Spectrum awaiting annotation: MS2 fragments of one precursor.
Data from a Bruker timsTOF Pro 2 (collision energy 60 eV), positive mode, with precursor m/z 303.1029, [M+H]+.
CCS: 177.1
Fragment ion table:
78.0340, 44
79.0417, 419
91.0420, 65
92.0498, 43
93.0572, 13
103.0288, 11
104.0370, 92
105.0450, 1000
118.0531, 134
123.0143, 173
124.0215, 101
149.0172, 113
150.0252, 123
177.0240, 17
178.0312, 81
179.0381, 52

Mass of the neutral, [M+H]+ basis: 303.1029 - 1.0073 = 302.0956 Da
Accurate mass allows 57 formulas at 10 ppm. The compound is C13H14N6OS (+2.1 ppm, 10 rings plus double bonds).
Main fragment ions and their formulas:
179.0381 C7H7N4S+, loss of C6H8N2O
105.0450 C6H5N2+, loss of C7H10N4OS
79.0417 C5H5N+, loss of C8H10N5OS
78.0340 C5H4N+, loss of C8H11N5OS
Matched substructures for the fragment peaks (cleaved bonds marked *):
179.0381 *Sc1n[nH]c(-c2cccnc2)n1
79.0417 *c1cccnc1
78.0340 *c1cccnc1
It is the C13H14N6OS compound drawn as CC(C)c1nc(CSc2n[nH]c(-c3cccnc3)n2)no1.
